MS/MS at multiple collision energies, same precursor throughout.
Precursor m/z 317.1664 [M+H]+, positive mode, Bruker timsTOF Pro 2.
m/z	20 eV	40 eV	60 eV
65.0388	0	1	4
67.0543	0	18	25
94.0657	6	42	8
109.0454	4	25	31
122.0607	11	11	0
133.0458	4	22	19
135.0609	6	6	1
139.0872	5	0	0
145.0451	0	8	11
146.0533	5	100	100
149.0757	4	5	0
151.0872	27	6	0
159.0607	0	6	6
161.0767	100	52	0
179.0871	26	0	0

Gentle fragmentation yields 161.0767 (C11H10F+) as the main ion, while stronger fragmentation makes 146.0533 (C10H7F+) the main ion.
What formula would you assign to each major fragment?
179.0871 C11H12FO+; 161.0767 C11H10F+; 146.0533 C10H7F+; 145.0451 C10H6F+; 133.0458 C9H6F+; 109.0454 C7H6F+; 67.0543 C5H7+
Chemical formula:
C18H21FN2O2
Enter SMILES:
N#CC1(C(=O)NCC2CCOC2c2ccc(F)cc2)CCCC1
